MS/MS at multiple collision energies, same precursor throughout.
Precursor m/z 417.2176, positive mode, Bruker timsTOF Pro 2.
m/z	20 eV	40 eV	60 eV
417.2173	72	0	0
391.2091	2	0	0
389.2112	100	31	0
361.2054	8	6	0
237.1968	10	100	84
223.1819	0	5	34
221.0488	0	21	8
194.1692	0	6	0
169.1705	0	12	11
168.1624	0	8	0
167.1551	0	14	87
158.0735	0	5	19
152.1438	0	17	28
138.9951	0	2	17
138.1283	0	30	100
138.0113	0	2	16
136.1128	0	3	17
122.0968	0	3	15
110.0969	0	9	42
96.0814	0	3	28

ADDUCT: [M+H]+
FRAGMENTS: 237.1968 C14H25N2O+, 223.1819 C13H23N2O+, 169.1705 C10H21N2+, 167.1551 C10H19N2+, 152.1438 C10H18N+, 138.1283 C9H16N+, 136.1128 C9H14N+, 122.0968 C8H12N+
FORMULA: C21H29ClN6O
SMILES: C(=O)(C(CC)n1nnc(-c2ccc(Cl)cc2)n1)N1CCCC2(CCN(C)CC2)C1
